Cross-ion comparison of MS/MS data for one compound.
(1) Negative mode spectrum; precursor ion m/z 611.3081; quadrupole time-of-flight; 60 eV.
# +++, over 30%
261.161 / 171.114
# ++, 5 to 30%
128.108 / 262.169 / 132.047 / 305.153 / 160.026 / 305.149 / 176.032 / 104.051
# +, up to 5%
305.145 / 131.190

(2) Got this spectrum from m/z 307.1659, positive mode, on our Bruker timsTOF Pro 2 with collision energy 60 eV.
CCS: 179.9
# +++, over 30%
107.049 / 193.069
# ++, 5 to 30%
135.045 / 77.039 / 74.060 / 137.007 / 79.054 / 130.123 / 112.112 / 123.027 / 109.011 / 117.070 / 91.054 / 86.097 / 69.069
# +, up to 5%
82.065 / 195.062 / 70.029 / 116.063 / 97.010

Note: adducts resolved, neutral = 306.1577 from 611.3081 as [2M-H]-, 306.1586 from 307.1659 as [M+H]+.
Molecular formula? C16H22N2O4. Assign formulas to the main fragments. from the [2M-H]- precursor, 305.149 C16H21N2O4-, 261.161 C15H21N2O2-, 171.114 C8H15N2O2-, 132.047 C8H6NO-, 128.108 C7H14NO-. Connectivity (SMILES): CCCC1CN(C(=O)NCc2ccc(C(=O)O)cc2)CCO1. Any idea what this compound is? 4-{[(2-propylmorpholine-4-carbonyl)amino]methyl}benzoic acid.
